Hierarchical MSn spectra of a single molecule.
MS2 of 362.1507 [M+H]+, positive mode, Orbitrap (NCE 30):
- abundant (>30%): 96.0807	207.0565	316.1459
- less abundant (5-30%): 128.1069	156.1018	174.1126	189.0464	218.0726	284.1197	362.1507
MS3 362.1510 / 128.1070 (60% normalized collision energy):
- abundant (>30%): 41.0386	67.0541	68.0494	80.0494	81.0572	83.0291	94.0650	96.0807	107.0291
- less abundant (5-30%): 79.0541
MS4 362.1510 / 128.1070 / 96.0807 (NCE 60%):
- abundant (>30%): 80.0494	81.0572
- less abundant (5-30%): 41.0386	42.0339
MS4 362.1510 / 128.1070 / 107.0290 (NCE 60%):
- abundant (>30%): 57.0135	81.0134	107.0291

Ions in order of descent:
C18H21FN3O4+, minus C11H7FN2O3 gives C7H14NO+, minus CH4O gives C6H10N+
Question: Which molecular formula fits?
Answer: C18H20FN3O4
Question: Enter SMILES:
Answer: C1CC(COC)(C(=O)O)CCN1C(=O)c1cc(-c2ccc(F)cc2)n[nH]1
